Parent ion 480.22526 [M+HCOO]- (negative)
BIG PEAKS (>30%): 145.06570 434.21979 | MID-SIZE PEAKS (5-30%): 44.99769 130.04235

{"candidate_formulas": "C24H29N5O3 (0.0 ppm), C17H35F2NO9 (-2.1 ppm), C24H32ClF2N3 (+4.1 ppm); 46 CHNOPSFCl formulas within 5 ppm", "formula": "C24H29N5O3", "fragments": "434.21979 C24H28N5O3-; 145.06570 C10H9O-; 130.04235 C9H6O-", "smiles": "CCc1ccc2occ(C(=O)NC3CCCN(c4cc(N5CCOCC5)ncn4)C3)c2c1", "instrument": "Orbitrap ID-X, MSn scans merged into one pseudo-MS2", "collision_energy": "stepped or merged NCE 15/20/40/60"}
